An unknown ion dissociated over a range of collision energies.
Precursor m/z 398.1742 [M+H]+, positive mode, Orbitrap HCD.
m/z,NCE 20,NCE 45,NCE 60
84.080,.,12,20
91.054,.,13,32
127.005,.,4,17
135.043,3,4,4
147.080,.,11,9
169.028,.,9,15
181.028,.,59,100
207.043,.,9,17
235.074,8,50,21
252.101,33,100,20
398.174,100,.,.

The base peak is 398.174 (C21H25ClN5O+) when the collision energy is low and 181.028 (C7H6ClN4+) when it is high.
Fragments	252.101 C11H15ClN5+, 235.074 C11H12ClN4+, 207.043 C9H8ClN4+, 181.028 C7H6ClN4+, 169.028 C6H6ClN4+, 147.080 C10H11O+, 91.054 C7H7+, 84.080 C5H10N+
Formula	C21H24ClN5O
Name	N-(1-{6-CHLORO-[1,2,4]TRIAZOLO[4,3-A]PYRIDIN-3-YL}PIPERIDIN-4-YL)-4-PHENYLBUTANAMIDE
Smiles	O=C(CCCc1ccccc1)NC1CCN(c2nnc3ccc(Cl)cn23)CC1
